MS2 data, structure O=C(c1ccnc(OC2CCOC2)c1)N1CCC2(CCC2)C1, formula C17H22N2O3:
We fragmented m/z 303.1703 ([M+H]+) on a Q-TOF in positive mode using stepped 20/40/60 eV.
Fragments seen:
strong (>30%): 233.129 [C13H17N2O2+] 303.171 [C17H23N2O3+]
medium (5-30%): 96.045 [C5H6NO+] 122.024 [C6H4NO2+] 205.098 [C11H13N2O2+]
weak (<5%): 71.049 [C4H7O+] 82.065 [C5H8N+] 124.039 [C6H6NO2+]
